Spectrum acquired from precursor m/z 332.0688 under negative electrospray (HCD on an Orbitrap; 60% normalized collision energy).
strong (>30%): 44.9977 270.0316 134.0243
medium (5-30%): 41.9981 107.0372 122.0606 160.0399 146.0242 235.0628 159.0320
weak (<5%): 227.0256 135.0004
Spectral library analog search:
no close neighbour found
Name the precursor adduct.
[M+HCOO]-
Empirical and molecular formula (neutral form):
C16H14ClNO2
Diagnostic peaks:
41.9981 = cyanate
To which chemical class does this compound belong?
Cinnamic acids and derivatives / Cinnamic acid amides
functional_groups:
amide, methoxy, benzene ring, aryl chloride
Write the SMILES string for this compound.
COc1cccc(NC(=O)C=Cc2ccc(Cl)cc2)c1
